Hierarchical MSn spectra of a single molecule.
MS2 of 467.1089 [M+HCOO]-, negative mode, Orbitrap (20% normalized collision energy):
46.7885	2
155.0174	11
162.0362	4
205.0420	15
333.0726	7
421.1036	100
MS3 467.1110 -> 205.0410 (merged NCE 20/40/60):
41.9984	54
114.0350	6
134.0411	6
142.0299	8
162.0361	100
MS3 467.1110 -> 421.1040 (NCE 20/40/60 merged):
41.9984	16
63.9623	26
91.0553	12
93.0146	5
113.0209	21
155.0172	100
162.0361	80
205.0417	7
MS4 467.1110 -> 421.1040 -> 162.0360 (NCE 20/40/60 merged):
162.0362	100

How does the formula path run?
C21H21F2N2O6S- -(CH2O2)-> C20H19F2N2O4S- -(C11H14FNO3S)-> C9H5FNO-
formula	C20H20F2N2O4S
smiles	Cc1ccc(S(=O)(=O)CCCN2C(=O)NC(C)(c3ccc(F)cc3F)C2=O)cc1
